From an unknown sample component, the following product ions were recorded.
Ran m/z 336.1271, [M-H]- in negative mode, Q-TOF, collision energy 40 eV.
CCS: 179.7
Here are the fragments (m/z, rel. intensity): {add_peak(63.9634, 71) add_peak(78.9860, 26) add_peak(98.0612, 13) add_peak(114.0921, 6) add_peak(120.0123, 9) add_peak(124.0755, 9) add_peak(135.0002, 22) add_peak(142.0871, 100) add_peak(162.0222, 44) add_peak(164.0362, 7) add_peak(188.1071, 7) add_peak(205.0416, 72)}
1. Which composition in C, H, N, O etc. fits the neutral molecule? C17H23NO4S
2. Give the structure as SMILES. O=C(CS(=O)(=O)C1CCCc2ccccc21)NCC1CCCO1
